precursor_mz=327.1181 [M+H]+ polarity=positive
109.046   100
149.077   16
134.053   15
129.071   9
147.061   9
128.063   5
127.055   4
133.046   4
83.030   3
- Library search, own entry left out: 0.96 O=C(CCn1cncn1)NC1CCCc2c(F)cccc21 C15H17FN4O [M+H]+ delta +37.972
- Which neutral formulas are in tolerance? C15H19FN2O3S (+2.4 ppm), C14H21ClF2O4 (+3.6 ppm), C18H18N2O2S (+5.9 ppm), C23H18S (-6.4 ppm), C17H17F3O3 (-6.6 ppm); 65 CHNOPSFCl formulas within 10 ppm
- State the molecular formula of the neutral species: C15H19FN2O3S
- Annotate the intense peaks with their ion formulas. 149.077 C10H10F+, 147.061 C10H8F+, 134.053 C9H7F+, 133.046 C9H6F+, 128.063 C10H8+, 109.046 C7H6F+
- Neutral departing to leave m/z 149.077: C5H10N2O3S
- Structurally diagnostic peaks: 109.046 = fluorobenzyl
- Equivalents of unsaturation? 7
- Report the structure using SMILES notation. O=C(NC1CCS(=O)(=O)C1)N1CCC(c2cccc(F)c2)C1
- Which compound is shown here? N-(1,1-dioxo-1lambda6-thiolan-3-yl)-3-(3-fluorophenyl)pyrrolidine-1-carboxamide
- Instrument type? Bruker timsTOF Pro 2
- CE: 60 eV
- CCS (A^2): 179.1
